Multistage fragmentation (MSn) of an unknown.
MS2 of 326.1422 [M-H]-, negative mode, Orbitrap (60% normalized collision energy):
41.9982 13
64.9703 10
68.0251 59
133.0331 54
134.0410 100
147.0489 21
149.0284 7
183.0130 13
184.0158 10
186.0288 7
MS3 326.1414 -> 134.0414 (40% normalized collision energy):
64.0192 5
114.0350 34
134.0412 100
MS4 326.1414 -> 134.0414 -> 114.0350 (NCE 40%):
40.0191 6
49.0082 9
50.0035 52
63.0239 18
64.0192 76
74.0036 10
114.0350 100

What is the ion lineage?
C17H17FN5O- -(C9H12N4O)-> C8H5FN- -(FH)-> C8H4N-
Formula	C17H18FN5O
Smiles	c1cc2[nH]c(C(=O)N3CCCC(Cn4ccnn4)C3)cc2cc1F
